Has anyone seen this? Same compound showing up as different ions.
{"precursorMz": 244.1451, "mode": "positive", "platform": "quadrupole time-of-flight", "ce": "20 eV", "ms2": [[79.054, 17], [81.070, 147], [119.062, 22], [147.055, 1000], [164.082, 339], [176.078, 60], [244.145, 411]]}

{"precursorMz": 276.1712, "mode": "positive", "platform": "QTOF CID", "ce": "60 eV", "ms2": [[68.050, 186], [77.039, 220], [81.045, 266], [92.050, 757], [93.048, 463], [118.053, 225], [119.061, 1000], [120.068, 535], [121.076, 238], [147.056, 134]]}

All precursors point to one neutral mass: 275.1640 from 244.1451 as [M+H-CH3OH]+, 275.1639 from 276.1712 as [M+H]+.
Question: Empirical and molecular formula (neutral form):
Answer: C15H21N3O2
Question: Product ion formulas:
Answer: from the [M+H-CH3OH]+ precursor, 164.082 C8H10N3O+; 147.055 C8H7N2O+; 81.070 C6H9+
Question: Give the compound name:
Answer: 2-cyclopropyl-N-{2-[1-(methoxymethyl)cyclopropyl]ethyl}pyrimidine-5-carboxamide
Question: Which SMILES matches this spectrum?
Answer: COCC1(CCNC(=O)c2cnc(C3CC3)nc2)CC1
